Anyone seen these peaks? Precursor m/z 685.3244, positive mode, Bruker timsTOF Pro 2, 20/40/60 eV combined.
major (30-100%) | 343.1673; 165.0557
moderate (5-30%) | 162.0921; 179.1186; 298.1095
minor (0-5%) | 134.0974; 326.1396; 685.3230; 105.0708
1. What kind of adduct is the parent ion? [2M+H]+
2. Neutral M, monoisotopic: 342.1580
3. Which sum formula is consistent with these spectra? C19H22N2O4
4. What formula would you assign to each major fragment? 298.1095 C17H16NO4+, 179.1186 C10H15N2O+, 165.0557 C9H9O3+, 162.0921 C10H12NO+
5. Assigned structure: COc1cc(C)cc(C(=O)NCc2ccc(C(=O)N(C)C)cc2)c1O
